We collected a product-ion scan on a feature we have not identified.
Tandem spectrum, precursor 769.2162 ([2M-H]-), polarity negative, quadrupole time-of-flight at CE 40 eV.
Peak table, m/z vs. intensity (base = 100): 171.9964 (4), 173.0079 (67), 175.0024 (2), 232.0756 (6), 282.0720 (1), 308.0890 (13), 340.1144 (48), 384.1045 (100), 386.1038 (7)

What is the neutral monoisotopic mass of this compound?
385.1108
Give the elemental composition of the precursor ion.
C32H39F2N6O10S2-
Which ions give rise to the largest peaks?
173.0079 C7H6FO2S-
How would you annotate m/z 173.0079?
C7H6FO2S-
Neutral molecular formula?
C16H20FN3O5S
What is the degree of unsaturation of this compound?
8
Predicted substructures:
carboxylic acid; methoxy; sulfonamide; benzene ring; pyrazole; aryl fluoride
Annotated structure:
O(C)CCn1nc(C)c(NS(=O)(=O)c2cc(F)c(C)c(C(=O)O)c2)c1C
